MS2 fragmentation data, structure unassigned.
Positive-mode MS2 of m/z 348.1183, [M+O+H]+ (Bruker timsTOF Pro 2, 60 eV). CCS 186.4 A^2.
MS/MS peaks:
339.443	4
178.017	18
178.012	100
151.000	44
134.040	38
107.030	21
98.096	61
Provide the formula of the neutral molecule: C17H18FN3OS. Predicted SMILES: O=C(c1cnc(-c2ccccc2F)s1)N1CCN2CCC1CC2. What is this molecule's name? 4-[2-(2-fluorophenyl)-1,3-thiazole-5-carbonyl]-1,4-diazabicyclo[3.2.2]nonane.
